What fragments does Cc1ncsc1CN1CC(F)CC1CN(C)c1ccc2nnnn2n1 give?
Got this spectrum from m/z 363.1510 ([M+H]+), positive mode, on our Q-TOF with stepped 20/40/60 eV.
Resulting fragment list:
m/z;Height
85.011;0.12
93.045;0.32
94.065;0.03
112.022;1.00
134.072;0.04
149.083;0.02
194.109;0.08
199.071;0.11
234.082;0.04
335.145;0.05
363.151;0.15
